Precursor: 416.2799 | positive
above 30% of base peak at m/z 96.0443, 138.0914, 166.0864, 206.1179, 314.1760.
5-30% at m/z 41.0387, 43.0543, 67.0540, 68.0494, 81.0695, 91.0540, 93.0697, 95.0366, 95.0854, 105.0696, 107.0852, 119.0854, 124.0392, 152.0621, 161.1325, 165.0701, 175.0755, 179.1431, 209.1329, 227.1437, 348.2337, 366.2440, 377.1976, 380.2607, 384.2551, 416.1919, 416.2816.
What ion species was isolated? [M+H-H2O]+. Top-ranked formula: C25H39NO5. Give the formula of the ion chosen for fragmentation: C25H38NO4+. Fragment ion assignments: 384.2551 C24H34NO3+, 366.2440 C24H32NO2+, 348.2337 C24H30NO+, 314.1760 C19H24NO3+, 107.0852 C8H11+, 96.0443 C5H6NO+, 95.0366 C5H5NO+, 68.0494 C4H6N+. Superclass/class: Alkaloids and derivatives > Cytochalasans > Aspochalasins. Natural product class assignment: Alkaloids; Pseudoalkaloids; Cytochalasan alkaloids. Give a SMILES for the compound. COC1CC(=O)C23C(=O)NC(CC(C)C)C2C(C)C(C)=CC3C=C(C)CCC(O)C1O. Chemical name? Flavichalasine F. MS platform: Orbitrap ID-X, MSn scans merged into one pseudo-MS2. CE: stepped or merged NCE 20/30/40/60.
